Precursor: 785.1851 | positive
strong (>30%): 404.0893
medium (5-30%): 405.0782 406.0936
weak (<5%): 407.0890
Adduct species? [2M+Na]+. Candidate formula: C16H19N3O6S. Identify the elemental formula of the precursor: C32H38N6NaO12S2+. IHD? 9. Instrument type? Bruker timsTOF Pro 2. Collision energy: 60 eV. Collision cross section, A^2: 263.0.
